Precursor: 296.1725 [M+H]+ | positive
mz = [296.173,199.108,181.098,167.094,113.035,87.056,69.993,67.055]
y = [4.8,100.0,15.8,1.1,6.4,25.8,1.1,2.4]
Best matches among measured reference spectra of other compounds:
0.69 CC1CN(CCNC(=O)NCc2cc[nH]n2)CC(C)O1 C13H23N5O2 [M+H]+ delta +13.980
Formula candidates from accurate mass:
C10H22FN5O4 (-1.2 ppm), C13H21N5O3 (+2.7 ppm), C11H26N3O4P (-2.9 ppm), C12H25NO7 (+7.2 ppm), C8H19F2N9O (-9.6 ppm); 13 CHNOPSFCl formulas within 10 ppm
Elemental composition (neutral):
C13H21N5O3
MS2 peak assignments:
199.108 C9H15N2O3+; 181.098 C9H13N2O2+; 87.056 C3H7N2O+
Substructures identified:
carboxylic acid; urea
What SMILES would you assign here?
CCc1nncn1CCNC(=O)NC1CCC(C(=O)O)C1
Identify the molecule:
rac-(1R,3S)-3-({[2-(3-ethyl-4H-1,2,4-triazol-4-yl)ethyl]carbamoyl}amino)cyclopentane-1-carboxylic acid
MS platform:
Bruker timsTOF Pro 2
CE:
20/40/60 eV combined
Collision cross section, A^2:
165.2
